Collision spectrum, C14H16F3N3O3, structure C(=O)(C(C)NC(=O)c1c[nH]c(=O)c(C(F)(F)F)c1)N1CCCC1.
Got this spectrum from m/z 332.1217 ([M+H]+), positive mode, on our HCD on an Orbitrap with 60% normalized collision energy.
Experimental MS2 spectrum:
strong (>30%): 44.0494 [C2H6N+] 72.0806 [C4H10N+]
medium (5-30%): 131.0855 190.0111 [C7H3F3NO2+]
weak (<5%): 91.0541 98.0963 [C6H12N+] 142.9939 160.0205 170.0049 [C7H2F2NO2+] 188.0156
